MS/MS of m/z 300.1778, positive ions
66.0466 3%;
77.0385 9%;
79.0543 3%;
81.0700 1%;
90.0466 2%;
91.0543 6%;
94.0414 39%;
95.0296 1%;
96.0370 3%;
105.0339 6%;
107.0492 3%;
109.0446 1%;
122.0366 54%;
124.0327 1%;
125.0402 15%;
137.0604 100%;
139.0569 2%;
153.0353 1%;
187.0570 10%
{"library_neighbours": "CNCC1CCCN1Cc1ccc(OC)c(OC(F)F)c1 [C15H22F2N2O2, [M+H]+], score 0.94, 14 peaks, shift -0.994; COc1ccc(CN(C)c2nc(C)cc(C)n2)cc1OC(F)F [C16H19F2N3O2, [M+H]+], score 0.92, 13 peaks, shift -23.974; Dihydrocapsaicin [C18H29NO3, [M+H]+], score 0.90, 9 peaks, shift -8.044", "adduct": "[M+H]+", "formula": "C16H23F2NO2", "fragments": "187.0570 C9H9F2O2+, 137.0604 C8H9O2+, 125.0402 C7H6FO+, 122.0366 C7H6O2+, 94.0414 C6H6O+", "smiles": "COc1ccc(CNCC2CCCCC2)cc1OC(F)F", "instrument": "Bruker timsTOF Pro 2", "collision_energy": "60 eV", "ccs": "175.6"}
